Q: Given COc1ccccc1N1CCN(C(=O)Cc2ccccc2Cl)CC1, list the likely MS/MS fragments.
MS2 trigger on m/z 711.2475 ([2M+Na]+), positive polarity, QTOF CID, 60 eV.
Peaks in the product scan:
masses = { 150.092, 193.134, 219.066 };
heights = { 37, 100, 21 };
annotation = ["C9H12NO+", "C11H17N2O+", "C10H13ClN2Na+"]
